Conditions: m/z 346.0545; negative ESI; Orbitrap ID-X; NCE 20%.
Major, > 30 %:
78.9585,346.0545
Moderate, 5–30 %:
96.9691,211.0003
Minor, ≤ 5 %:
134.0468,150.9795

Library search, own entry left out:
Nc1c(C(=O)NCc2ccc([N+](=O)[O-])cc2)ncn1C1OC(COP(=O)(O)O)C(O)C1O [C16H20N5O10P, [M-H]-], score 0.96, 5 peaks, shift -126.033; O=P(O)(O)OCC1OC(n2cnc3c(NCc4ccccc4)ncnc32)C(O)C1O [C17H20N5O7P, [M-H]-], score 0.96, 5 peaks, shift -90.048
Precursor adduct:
[M-H]-
Molecular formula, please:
C10H14N5O7P
Which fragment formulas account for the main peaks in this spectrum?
150.9795 C3H4O5P-; 134.0468 C5H4N5-; 96.9691 H2O4P-; 78.9585 O3P-
Any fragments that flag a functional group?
134.0468 = deprotonated adenine, 96.9691 = dihydrogen phosphate, 78.9585 = metaphosphate
Is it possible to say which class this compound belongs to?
Purine ribonucleotides
Biosynthetic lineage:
Carbohydrates / Nucleosides
Canonical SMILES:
Nc1ncnc2c1ncn2C1OC(COP(=O)(O)O)C(O)C1O
Which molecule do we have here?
5'-adenylic acid
Has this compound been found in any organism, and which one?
Homo sapiens, Caenorhabditis elegans, Phaseolus vulgaris, Arabidopsis thaliana
